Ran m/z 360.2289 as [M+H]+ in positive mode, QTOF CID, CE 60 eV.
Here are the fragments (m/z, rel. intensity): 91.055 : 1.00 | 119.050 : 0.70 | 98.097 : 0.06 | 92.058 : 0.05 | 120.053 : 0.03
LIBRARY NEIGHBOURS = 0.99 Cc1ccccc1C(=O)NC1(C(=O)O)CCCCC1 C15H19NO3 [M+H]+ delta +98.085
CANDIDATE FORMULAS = C17H30FN3O4 (-1.1 ppm), C20H29N3O3 (+2.0 ppm), C10H27F2N9O3 (+3.1 ppm), C14H31F2N3O5 (-4.3 ppm), C20H32ClF2N (+6.9 ppm); 28 CHNOPSFCl formulas within 10 ppm
FORMULA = C20H29N3O3
FRAGMENTS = 119.050 C8H7O+; 98.097 C6H12N+; 91.055 C7H7+
SMILES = Cc1ccccc1C(=O)NCC(=O)NC1CCN(CC2CCOC2)CC1
